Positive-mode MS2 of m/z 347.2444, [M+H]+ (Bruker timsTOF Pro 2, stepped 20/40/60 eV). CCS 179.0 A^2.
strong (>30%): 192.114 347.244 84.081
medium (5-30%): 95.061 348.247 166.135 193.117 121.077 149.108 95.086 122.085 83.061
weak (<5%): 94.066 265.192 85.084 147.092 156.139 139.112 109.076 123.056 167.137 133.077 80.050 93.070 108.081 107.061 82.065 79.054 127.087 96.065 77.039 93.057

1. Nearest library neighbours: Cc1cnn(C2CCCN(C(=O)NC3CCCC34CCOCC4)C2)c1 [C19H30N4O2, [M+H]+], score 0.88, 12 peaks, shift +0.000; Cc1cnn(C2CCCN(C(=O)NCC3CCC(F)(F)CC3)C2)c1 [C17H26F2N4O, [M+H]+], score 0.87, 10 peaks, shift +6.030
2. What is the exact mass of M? 346.2369
3. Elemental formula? C19H30N4O2
4. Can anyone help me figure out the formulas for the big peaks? 192.114 C10H14N3O+, 166.135 C9H16N3+, 149.108 C9H13N2+, 122.085 C7H10N2+, 121.077 C7H9N2+, 95.086 C7H11+, 95.061 C5H7N2+, 84.081 C5H10N+
5. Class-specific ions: 84.081 = tetrahydropyridinium (piperidine type)
6. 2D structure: Cn1nccc1C1CCCCN1C(=O)NC1CCCC12CCOCC2
